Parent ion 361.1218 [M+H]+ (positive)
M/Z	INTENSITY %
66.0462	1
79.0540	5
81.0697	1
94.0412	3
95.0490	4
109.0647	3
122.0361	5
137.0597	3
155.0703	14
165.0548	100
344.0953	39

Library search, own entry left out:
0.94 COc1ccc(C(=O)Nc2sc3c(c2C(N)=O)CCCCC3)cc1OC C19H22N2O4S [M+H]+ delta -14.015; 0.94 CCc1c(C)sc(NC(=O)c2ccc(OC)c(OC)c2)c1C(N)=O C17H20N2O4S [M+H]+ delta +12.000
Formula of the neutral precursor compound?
C18H20N2O4S
NEUTRAL_LOSSES:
H3N (ammonia) to 344.0953
Class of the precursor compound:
Benzenoids > Benzene and substituted derivatives > Methoxybenzenes
Assigned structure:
COc1ccc(C(=O)Nc2sc3c(c2C(N)=O)CCCC3)cc1OC
MS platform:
Orbitrap ID-X
Collision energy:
merged NCE 15/20/60
